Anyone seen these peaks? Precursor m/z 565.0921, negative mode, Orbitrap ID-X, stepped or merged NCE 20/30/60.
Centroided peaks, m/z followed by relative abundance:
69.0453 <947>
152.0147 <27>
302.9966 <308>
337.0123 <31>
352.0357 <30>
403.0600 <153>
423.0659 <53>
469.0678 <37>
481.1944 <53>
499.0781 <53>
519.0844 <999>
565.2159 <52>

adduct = [M+HCOO]-
neutral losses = CH2O2 (formic acid from the adduct) to 519.0844
formula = C21H18ClF5N4O4
smiles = CCn1c(CO)nn(-c2cc(OC(C)C(F)(F)F)c(C(=O)Nc3c(F)cccc3Cl)cc2F)c1=O
